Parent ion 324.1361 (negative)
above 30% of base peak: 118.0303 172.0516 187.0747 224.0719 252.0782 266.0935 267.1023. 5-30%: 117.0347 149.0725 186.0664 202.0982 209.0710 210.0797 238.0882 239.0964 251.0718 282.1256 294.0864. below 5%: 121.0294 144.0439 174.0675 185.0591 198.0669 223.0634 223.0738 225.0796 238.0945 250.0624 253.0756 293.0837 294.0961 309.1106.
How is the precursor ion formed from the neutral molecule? [M-H]-. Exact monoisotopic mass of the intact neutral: 325.1426. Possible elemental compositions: C18H19N3O3 (+2.3 ppm), C14H23F3NO2P (+4.7 ppm), C14H25ClFNO4 (-6.9 ppm), C16H18F3N3O (+9.8 ppm); 38 CHNOPSFCl formulas within 10 ppm. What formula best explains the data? C18H19N3O3. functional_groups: amide, methoxy, benzene ring, furan, pyrazole. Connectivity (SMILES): COc1ccc(-c2cc(N(C)C(=O)c3cc(C)oc3C)n[nH]2)cc1. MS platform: Bruker timsTOF Pro 2. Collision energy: 40 eV. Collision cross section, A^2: 184.4.
